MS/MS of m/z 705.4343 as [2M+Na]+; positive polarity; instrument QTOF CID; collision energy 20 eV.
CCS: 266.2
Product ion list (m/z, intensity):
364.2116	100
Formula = C19H27N5O
Fragments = 364.2116 C19H27N5NaO+
Rdbe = 9
